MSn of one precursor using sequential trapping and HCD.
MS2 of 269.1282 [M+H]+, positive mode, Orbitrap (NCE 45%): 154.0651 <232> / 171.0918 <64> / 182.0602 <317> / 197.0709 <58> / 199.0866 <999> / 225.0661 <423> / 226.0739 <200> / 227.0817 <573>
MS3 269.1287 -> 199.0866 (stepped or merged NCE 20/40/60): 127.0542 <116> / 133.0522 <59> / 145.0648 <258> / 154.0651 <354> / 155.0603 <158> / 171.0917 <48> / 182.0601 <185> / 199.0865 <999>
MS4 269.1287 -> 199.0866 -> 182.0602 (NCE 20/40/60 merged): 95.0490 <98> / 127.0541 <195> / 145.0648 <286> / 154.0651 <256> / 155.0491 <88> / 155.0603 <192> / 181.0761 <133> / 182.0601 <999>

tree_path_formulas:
C16H17N2O2+ -(C4H6O)-> C12H11N2O+ -(H3N)-> C12H8NO+
{"formula": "C16H16N2O2", "smiles": "CC(C)Oc1ccccc1-c1cnc2c(c1)CC(=O)N2", "name": "5-[2-(propan-2-yloxy)phenyl]-1H,2H,3H-pyrrolo[2,3-b]pyridin-2-one"}
